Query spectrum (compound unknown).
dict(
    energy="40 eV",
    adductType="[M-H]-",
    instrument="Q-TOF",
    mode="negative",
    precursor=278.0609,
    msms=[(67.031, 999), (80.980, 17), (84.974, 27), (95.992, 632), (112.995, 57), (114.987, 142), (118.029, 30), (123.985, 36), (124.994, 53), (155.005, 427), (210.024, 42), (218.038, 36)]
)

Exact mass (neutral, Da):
279.0678
Can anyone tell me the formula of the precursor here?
C12H12N3O3S-
Identify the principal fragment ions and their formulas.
155.005 C6H5NO2S-, 95.992 C4H2NS-, 67.031 C3H3N2-
State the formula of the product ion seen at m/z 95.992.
C4H2NS-
Proposed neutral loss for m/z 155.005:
C6H7N2O
Identify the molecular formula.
C12H13N3O3S
Note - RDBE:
8
Notes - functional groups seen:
ester, amide, methoxy, thiophene, pyrazole
Structure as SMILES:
COC(=O)c1csc(NC(=O)CCn2cccn2)c1
Compound:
methyl 5-[3-(1H-pyrazol-1-yl)propanamido]thiophene-3-carboxylate
